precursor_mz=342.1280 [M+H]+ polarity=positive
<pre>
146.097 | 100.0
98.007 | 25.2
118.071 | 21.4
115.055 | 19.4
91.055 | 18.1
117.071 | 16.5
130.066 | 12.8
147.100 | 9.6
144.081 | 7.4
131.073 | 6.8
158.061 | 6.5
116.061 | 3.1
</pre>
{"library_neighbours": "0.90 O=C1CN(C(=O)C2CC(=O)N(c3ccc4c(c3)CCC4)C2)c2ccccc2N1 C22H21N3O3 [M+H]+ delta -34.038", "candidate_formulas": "C18H19N3O2S (+2.7 ppm), C15H23ClF3NS (+4.5 ppm), C14H23Cl2F2N3 (-8.8 ppm), C18H16FN3O3 (+9.2 ppm), C13H24ClNO7 (-10.0 ppm); 67 CHNOPSFCl formulas within 10 ppm", "formula": "C18H19N3O2S", "fragments": "146.097 C10H12N+; 144.081 C10H10N+; 131.073 C9H9N+; 130.066 C9H8N+; 117.071 C9H9+; 115.055 C9H7+; 98.007 C4H4NS+; 91.055 C7H7+", "smiles": "O=C(NCc1nccs1)C1CC(=O)N(c2ccc3c(c2)CCC3)C1", "name": "1-(2,3-dihydro-1H-inden-5-yl)-5-oxo-N-[(1,3-thiazol-2-yl)methyl]pyrrolidine-3-carboxamide", "instrument": "Bruker timsTOF Pro 2", "collision_energy": "60 eV", "ccs": "176.4"}
